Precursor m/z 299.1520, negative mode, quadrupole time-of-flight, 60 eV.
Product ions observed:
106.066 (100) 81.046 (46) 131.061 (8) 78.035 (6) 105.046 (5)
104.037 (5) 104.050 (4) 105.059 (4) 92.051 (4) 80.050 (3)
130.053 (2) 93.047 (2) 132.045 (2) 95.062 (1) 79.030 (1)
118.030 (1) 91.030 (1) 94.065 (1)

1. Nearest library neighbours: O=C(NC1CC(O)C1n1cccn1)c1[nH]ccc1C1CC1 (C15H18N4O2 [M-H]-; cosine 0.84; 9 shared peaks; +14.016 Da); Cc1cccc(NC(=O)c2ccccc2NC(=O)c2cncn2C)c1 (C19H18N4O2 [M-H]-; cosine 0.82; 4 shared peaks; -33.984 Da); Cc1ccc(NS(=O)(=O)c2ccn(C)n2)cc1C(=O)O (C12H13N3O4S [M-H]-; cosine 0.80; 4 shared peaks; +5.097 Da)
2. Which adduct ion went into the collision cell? [M-H]-
3. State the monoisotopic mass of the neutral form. 300.1586
4. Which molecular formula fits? C16H20N4O2
5. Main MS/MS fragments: 131.061 C8H7N2-; 106.066 C7H8N-; 105.059 C7H7N-; 105.046 C6H5N2-; 104.050 C7H6N-; 104.037 C6H4N2-; 81.046 C4H5N2-; 78.035 C5H4N-
6. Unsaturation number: 9
7. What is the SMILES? c1(C(=O)NC2CC(O)C2n2cc(C)cn2)[nH]ccc1C1CC1
